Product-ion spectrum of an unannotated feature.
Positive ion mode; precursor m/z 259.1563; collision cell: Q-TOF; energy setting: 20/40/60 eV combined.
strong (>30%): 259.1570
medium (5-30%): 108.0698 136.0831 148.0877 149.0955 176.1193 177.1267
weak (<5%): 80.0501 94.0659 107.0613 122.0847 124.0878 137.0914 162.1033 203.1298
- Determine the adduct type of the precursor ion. [M+H]+
- Which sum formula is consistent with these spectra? C14H18N4O
- Inferred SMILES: Cc1cc(N2CCCC2c2cc(C)on2)nc(C)n1
